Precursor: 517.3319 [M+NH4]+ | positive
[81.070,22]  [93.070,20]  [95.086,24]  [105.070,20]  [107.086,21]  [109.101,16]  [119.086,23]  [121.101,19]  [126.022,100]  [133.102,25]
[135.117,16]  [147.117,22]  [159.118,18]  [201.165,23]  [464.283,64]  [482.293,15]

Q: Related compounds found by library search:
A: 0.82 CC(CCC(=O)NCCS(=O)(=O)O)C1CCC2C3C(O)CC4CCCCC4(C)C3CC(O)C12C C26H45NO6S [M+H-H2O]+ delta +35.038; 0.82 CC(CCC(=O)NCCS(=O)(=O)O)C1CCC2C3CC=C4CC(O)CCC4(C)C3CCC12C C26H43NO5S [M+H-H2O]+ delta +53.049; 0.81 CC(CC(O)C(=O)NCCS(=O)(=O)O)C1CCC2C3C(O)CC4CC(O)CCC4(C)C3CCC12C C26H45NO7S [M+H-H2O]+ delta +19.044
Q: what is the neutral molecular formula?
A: C26H45NO6S
Q: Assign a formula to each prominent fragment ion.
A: 464.283 C26H42NO4S+, 133.102 C10H13+, 126.022 C2H8NO3S+, 119.086 C9H11+, 95.086 C7H11+
Q: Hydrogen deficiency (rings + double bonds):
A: 5
Q: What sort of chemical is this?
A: Steroids and steroid derivatives / Bile acids, alcohols and derivatives
Q: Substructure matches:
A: amide, alcohol, sulfonic acid, steroid-type tetracycle
Q: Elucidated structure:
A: CC(CCC(=O)NCCS(=O)(=O)O)C1CCC2C3C(O)CC4CC(O)CCC4(C)C3CCC12C
Q: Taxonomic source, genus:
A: Homo
Q: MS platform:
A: Orbitrap ID-X
Q: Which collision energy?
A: merged NCE 15/20/60
